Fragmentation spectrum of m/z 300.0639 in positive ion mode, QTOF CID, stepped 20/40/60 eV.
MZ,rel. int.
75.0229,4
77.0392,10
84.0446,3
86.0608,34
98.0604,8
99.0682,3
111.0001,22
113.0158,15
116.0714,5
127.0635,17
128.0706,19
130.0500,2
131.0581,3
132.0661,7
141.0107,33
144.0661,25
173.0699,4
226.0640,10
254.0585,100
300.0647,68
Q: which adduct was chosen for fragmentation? [M+H]+. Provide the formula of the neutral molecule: C13H14ClNO5. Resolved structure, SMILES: O=C(O)C1CN(C(=O)COc2ccccc2Cl)CCO1. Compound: 4-[2-(2-chlorophenoxy)acetyl]morpholine-2-carboxylic acid.
